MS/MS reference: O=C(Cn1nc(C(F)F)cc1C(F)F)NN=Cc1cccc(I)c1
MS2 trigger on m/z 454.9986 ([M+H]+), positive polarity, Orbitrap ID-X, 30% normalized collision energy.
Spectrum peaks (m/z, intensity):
117.0571:6 158.0522:43[C6H6F2N3+] 167.0427:9 169.0382:12[C5H5F4N2+] 186.0475:14[C7H6F2N3O+] 204.0379:27[C7H5F3N3O+] 206.0539:6[C7H7F3N3O+] 220.9459:7 229.9463:100[C7H5IN+] 230.9421:6 231.9622:6[C7H7IN+] 258.9729:33[C8H8IN2+] 286.9681:43[C9H8IN2O+] 317.9872:12 386.9925:28
